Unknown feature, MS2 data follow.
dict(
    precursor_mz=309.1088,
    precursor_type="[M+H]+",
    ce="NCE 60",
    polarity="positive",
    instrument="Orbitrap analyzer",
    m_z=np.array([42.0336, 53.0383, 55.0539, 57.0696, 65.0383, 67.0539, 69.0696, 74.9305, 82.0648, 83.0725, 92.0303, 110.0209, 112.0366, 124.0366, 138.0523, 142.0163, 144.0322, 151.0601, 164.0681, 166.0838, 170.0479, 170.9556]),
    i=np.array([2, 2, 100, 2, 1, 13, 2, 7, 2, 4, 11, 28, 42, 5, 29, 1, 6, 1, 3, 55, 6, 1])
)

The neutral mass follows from [M+H]+ as 309.1088 - 1.0073 = 308.1015 Da.
Taking C12H16ClF3N4 from the 26 candidates at 5 ppm (-0.1 ppm error, RDBE 5).
Peak-by-peak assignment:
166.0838 C7H11F3N+, loss of C5H6ClN3
138.0523 C5H7F3N+, loss of C7H10ClN3
112.0366 C3H5F3N+, loss of C9H12ClN3
110.0209 C3H3F3N+, loss of C9H14ClN3
92.0303 C3H4F2N+, loss of C9H13ClFN3
67.0539 C5H7+, loss of C7H10ClF3N4
55.0539 C4H7+, loss of C8H10ClF3N4
Output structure CN(c1ncc(Cl)cn1)C1CCN(CC(F)(F)F)CC1, formula C12H16ClF3N4.
